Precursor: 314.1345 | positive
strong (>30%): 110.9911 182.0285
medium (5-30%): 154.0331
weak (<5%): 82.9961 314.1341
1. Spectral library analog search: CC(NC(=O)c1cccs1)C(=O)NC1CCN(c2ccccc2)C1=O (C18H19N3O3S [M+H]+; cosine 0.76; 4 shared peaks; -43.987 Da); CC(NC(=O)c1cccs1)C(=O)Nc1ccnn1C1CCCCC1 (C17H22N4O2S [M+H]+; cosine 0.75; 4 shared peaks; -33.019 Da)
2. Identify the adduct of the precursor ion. [M+H]+
3. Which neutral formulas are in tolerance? C12H14F3N7 (+3.0 ppm), C14H23N3OS2 (-3.3 ppm), C14H20FN3O2S (+3.8 ppm), C12H24ClNO6 (-6.4 ppm), C13H19F4NO3 (-9.2 ppm); 36 CHNOPSFCl formulas within 10 ppm
4. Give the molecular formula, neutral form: C14H20FN3O2S
5. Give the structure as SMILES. CN(CC(=O)N1CCNCC(C)(F)C1)C(=O)c1ccsc1
6. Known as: N-[2-(6-fluoro-6-methyl-1,4-diazepan-1-yl)-2-oxoethyl]-N-methylthiophene-3-carboxamide
7. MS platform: Bruker timsTOF Pro 2
8. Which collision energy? 20/40/60 eV combined
9. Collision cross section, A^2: 169.6
